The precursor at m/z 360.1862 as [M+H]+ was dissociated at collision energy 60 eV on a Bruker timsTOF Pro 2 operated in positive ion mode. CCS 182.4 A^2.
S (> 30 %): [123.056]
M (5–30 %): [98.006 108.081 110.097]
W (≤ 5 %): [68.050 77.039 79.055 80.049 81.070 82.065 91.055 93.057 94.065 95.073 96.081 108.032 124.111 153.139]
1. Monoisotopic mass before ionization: 359.1780
2. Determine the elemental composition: C18H25N5OS
3. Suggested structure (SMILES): CCc1cc(C(=O)N2CCC3(CC2)CC3N(C)Cc2nccs2)[nH]n1
4. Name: 6-(3-ethyl-1H-pyrazole-5-carbonyl)-N-methyl-N-[(1,3-thiazol-2-yl)methyl]-6-azaspiro[2.5]octan-1-amine
